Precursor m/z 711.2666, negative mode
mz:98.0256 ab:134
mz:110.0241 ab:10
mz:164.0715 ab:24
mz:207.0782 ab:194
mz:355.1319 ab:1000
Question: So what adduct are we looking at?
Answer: [2M-H]-
Question: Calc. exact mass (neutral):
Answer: 356.1372
Question: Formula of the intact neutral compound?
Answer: C19H20N2O5
Question: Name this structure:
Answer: 3-({1-[(furan-2-yl)methyl]-5-oxopyrrolidin-3-yl}formamido)-3-phenylpropanoic acid
Question: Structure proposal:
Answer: O=C(O)CC(NC(=O)C1CC(=O)N(Cc2ccco2)C1)c1ccccc1
Question: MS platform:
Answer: Bruker timsTOF Pro 2
Question: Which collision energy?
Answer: stepped 20/40/60 eV
Question: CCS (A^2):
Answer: 253.8
